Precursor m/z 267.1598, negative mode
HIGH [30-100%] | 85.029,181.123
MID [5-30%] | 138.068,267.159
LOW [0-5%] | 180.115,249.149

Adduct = [M-H]-
Neutral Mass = 268.1675
Candidate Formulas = C13H26F2OS (-0.6 ppm), C15H24O4 (-1.4 ppm), C9H25N4O3P (+2.4 ppm), C8H21FN6O3 (+4.3 ppm); 7 CHNOPSFCl formulas within 5 ppm
Formula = C15H24O4
Fragments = 181.123 C11H17O2-, 138.068 C8H10O2-, 85.029 C4H5O2-
Class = Lipids and lipid-like molecules > Prenol lipids > Monoterpenoids
Groups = carboxylic acid, ketone
Smiles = CC(C)C(=O)C1(C(C)CC(=O)O)CCC(C)C(=O)C1
Name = Acoric acid
Reported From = Solanum lycopersicum
Instrument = Orbitrap ID-X
Collision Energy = 20% (normalized)
